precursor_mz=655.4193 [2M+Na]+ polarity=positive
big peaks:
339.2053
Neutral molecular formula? C19H28N2O2. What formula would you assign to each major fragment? 339.2053 C19H28N2NaO2+. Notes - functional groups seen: amide; tertiary amine; benzene ring; piperidine. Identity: 2-(4-benzylpiperidin-1-yl)-N-[(oxolan-2-yl)methyl]acetamide. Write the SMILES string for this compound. O=C(CN1CCC(Cc2ccccc2)CC1)NCC1CCCO1. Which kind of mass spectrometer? Bruker timsTOF Pro 2. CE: 40 eV. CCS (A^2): 278.3.
